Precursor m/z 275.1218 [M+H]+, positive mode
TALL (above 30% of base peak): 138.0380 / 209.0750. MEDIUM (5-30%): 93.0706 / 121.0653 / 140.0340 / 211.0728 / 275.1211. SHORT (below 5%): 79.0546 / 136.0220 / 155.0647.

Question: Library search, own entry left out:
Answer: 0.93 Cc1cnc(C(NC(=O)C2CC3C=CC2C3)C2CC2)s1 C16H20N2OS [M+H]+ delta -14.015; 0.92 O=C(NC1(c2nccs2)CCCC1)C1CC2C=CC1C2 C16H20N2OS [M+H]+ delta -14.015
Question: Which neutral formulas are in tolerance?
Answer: C15H18N2OS (+2.0 ppm), C12H16F6 (-4.0 ppm), C7H17ClF2N6O (+9.0 ppm); 27 CHNOPSFCl formulas within 10 ppm
Question: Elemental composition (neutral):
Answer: C15H18N2OS
Question: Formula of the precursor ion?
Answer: C15H19N2OS+
Question: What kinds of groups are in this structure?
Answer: amide; thiazole
Question: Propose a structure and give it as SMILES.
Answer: O=C(NC(c1nccs1)C1CC1)C1CC2C=CC1C2
Question: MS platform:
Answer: Bruker timsTOF Pro 2
Question: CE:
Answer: 20 eV
Question: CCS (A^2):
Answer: 161.6
